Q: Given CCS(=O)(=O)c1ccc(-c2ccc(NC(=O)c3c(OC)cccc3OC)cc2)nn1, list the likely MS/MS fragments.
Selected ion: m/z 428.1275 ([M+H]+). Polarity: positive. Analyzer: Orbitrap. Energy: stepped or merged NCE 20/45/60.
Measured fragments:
m/z | intensity | ion
122.0361 | 4 | C7H6O2+
150.0311 | 8 | C8H6O3+
165.0546 | 100 | C9H9O3+
168.0418 | 8 | 
428.1275 | 44 | C21H22N3O5S+
